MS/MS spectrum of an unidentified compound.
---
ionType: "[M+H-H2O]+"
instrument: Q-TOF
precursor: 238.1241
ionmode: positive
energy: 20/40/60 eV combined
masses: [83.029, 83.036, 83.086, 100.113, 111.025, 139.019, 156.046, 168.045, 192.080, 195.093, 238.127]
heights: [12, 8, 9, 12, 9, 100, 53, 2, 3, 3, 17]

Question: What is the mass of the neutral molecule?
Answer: 255.1271
Question: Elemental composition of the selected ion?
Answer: C13H17FNO2+
Question: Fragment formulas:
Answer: 156.046 C7H7FNO2+; 139.019 C7H4FO2+; 111.025 C6H4FO+; 100.113 C6H14N+; 83.086 C6H11+; 83.036 C4H5NO+; 83.029 C5H4F+
Question: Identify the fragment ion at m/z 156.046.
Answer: C7H7FNO2+
Question: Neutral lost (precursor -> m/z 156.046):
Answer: C6H10
Question: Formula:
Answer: C13H18FNO3
Question: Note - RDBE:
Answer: 5
Question: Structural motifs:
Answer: amide; phenol; alcohol; benzene ring; aryl fluoride
Question: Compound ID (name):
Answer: 2-fluoro-6-hydroxy-N-(3-hydroxy-4-methylpentyl)benzamide
Question: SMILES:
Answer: CC(C)C(O)CCNC(=O)c1c(O)cccc1F
